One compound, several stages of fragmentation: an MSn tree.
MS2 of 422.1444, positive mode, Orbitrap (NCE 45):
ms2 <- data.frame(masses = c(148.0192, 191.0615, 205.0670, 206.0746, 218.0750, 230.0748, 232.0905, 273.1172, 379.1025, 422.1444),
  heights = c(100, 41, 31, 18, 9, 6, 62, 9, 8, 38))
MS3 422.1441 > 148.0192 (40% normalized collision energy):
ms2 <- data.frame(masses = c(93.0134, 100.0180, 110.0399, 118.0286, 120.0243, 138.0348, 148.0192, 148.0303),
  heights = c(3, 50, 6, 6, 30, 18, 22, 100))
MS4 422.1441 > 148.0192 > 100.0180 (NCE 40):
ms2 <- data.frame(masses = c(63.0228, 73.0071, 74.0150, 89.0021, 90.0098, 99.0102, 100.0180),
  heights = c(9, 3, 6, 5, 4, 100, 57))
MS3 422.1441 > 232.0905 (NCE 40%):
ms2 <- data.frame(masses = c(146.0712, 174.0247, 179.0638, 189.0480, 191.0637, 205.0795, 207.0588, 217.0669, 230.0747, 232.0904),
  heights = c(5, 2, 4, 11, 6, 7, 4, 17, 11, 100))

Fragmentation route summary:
C22H21FN5OS+ -(C14H18N4S)-> C8H3FNO+ -(CHFO)-> C7H2N+
C22H21FN5OS+ -(C10H7FN2O)-> C12H14N3S+
Adduct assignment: [M+H]+. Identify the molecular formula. C22H20FN5OS. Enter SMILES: CCc1csc(-c2ccc(N3CCN(C(=O)c4ccc(C#N)cc4F)CC3)nc2)n1. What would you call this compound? 4-({4-[5-(4-ETHYL-1,3-THIAZOL-2-YL)-2-PYRIDYL]PIPERAZINO}CARBONYL)-3-FLUOROBENZONITRILE.
